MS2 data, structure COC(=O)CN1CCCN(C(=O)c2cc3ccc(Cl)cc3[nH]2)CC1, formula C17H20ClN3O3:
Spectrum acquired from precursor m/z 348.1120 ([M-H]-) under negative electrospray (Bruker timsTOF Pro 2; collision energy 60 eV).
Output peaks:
strong (>30%): 150.0118 [C8H5ClN-]
medium (5-30%): 114.0346 [C8H4N-] 149.0036 [C8H4ClN-]
weak (<5%): 178.0041 288.0926 [C15H15ClN3O-]
Collision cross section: 185.1
